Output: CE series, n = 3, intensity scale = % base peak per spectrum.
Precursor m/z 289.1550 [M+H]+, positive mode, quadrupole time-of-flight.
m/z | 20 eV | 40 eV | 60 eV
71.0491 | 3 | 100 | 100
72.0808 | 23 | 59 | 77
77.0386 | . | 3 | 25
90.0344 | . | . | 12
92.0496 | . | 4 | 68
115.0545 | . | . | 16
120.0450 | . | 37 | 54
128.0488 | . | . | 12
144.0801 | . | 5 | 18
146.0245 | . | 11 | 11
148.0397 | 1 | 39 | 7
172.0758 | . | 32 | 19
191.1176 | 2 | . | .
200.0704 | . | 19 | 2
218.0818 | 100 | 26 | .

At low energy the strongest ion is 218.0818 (C12H12NO3+), but at high energy 71.0491 (C4H7O+) outgrows it.
Question: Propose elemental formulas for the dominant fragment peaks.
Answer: 218.0818 C12H12NO3+; 200.0704 C12H10NO2+; 172.0758 C11H10NO+; 148.0397 C8H6NO2+; 146.0245 C8H4NO2+; 144.0801 C10H10N+; 128.0488 C9H6N+; 120.0450 C7H6NO+
Question: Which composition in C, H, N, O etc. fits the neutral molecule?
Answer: C16H20N2O3
Question: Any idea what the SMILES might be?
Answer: O=C(Nc1ccccc1C(=O)N1CCCC1)C1CCCO1
Question: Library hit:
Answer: N-[2-(pyrrolidine-1-carbonyl)phenyl]oxolane-2-carboxamide
